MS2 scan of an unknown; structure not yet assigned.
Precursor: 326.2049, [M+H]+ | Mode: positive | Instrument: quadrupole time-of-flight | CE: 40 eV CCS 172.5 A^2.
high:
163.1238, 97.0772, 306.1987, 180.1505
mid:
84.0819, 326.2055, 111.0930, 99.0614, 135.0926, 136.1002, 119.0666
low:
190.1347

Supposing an [M+H]+ ion, M works out to 326.2049 - 1.0073 = 325.1976 Da.
We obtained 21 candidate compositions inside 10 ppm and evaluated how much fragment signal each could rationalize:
C12H23N9O2 +0.5 ppm, 82%
C9H24FN9O3 -3.0 ppm, 93%
C17H25F2N3O +3.2 ppm, 100%
C17H28FN3S -3.6 ppm, 98%
C20H24FN3 +6.8 ppm, 98%
Fragment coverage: C17H25F2N3O equals C20H24FN3. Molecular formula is C17H25F2N3O (+3.2 ppm, RDBE 6).
Main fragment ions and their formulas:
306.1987 C17H25FN3O+, loss of hydrogen fluoride (FH)
119.0666 C6H9F2+, loss of C11H17N3O
111.0930 C6H11N2+, loss of C11H15F2NO
99.0614 C6H8F+, loss of C11H18FN3O
97.0772 C5H9N2+, loss of C12H17F2NO
84.0819 C5H10N+, loss of C12H16F2N2O; tetrahydropyridinium (piperidine type)
Substructures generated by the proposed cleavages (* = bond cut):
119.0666 *C1CCCC(F)(F)C1
111.0930 *C(*)c1nccn1CC
97.0772 *c1nccn1CC
84.0819 *C1CCCCN1*
All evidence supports C17H25F2N3O with the connectivity CCn1ccnc1C1CCCCN1C(=O)C1CCCC(F)(F)C1.
